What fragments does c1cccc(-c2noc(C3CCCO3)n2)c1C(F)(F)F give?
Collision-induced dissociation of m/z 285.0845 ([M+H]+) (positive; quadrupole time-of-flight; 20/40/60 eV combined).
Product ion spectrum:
tall (over 30%) at m/z 71.0492 [C4H7O+].
medium (5 to 30%) at m/z 167.0416 [C8H5F2N2+] 195.0369 [C9H5F2N2O+] 285.0844 [C13H12F3N2O2+].
short (up to 5%) at m/z 187.0483 [C8H6F3N2+] 265.0785 [C13H11F2N2O2+].
CCS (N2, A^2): 151.8
